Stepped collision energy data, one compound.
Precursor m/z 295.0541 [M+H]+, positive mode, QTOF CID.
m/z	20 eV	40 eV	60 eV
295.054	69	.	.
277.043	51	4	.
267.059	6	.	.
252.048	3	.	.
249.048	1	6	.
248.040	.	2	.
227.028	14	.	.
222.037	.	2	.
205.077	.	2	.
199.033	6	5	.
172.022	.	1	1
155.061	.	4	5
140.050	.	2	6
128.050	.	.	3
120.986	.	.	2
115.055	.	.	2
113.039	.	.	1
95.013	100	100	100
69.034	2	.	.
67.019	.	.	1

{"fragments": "277.043 C16H9N2OS+; 227.028 C12H7N2OS+; 95.013 C5H3O2+", "formula": "C16H10N2O2S", "smiles": "N#Cc1cc(-c2ccccc2)sc1NC(=O)c1ccco1"}
